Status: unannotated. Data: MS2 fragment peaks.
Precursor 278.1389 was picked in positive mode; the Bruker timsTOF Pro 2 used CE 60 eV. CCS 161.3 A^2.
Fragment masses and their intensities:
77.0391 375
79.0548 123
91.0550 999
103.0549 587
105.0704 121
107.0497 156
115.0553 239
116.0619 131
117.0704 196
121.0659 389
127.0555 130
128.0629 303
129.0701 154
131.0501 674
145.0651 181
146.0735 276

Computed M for [M+H]+: 278.1389 - 1.0073 = 277.1316
Searched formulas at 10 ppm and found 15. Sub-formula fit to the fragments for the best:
C15H19NO4 +0.8 ppm, 100%
C16H15N5 -4.0 ppm, 70%
C8H16FN7O3 +6.3 ppm, 88%
C13H16FN5O -8.2 ppm, 100%
Tied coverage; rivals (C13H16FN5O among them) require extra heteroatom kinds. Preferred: C15H19NO4, +0.8 ppm, RDBE 7.
Annotated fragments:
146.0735 C10H10O+, loss of C5H10NO3
131.0501 C9H7O+, loss of C6H13NO3
128.0629 C10H8+, loss of C5H12NO4
121.0659 C8H9O+, loss of C7H11NO3
117.0704 C9H9+, loss of C6H11NO4
115.0553 C9H7+, loss of C6H13NO4
103.0549 C8H7+, loss of C7H13NO4
91.0550 C7H7+, loss of C8H13NO4
77.0391 C6H5+, loss of C9H15NO4; phenyl
Fragment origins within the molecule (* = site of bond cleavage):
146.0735 *C1(c2ccccc2OC)CC1
131.0501 *Oc1ccccc1C1(*)CC1
128.0629 *CC1(c2ccccc2*)CC1
117.0704 *c1ccccc1C1(*)CC1
What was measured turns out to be COc1ccccc1C1(CNC(=O)C(C)C(=O)O)CC1, i.e. C15H19NO4.
